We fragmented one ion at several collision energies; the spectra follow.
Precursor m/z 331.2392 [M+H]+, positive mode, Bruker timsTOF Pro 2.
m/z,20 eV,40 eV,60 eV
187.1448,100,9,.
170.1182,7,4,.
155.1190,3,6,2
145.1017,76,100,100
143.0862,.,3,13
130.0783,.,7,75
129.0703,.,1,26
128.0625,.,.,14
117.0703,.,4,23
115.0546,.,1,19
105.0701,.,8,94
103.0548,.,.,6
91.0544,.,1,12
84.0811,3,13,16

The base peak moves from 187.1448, C9H19N2O2+, at the lowest energy to 145.1017, C11H13+, at the highest.
What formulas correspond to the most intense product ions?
187.1448 C9H19N2O2+, 145.1017 C11H13+, 143.0862 C11H11+, 130.0783 C10H10+, 129.0703 C10H9+, 128.0625 C10H8+, 117.0703 C9H9+, 115.0546 C9H7+
What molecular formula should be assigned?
C20H30N2O2
Any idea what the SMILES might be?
COCCC(=O)N1CCC(NC2c3cc(C)ccc3CC2C)CC1
